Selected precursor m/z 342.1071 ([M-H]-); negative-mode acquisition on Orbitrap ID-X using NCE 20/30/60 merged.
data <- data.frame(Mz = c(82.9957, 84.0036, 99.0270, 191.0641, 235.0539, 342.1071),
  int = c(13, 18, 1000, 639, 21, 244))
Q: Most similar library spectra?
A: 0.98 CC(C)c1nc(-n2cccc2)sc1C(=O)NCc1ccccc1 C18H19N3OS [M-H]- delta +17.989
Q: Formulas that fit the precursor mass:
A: C10H22FN5O3S2 (-1.3 ppm), C11H20F6NO2P (+2.3 ppm), C10H17ClF3N7O (+2.5 ppm), C18H18FN3OS (-3.2 ppm), C18H15F2N3O2 (+3.3 ppm); 39 CHNOPSFCl formulas within 5 ppm
Q: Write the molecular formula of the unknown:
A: C18H18FN3OS
Q: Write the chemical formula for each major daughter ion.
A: 191.0641 C10H11N2S-
Q: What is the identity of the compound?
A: N-(3-FLUORO-4-METHYLPHENYL)-4-(PROPAN-2-YL)-2-(1H-PYRROL-1-YL)-1,3-THIAZOLE-5-CARBOXAMIDE
Q: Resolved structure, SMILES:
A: Cc1ccc(NC(=O)c2sc(-n3cccc3)nc2C(C)C)cc1F
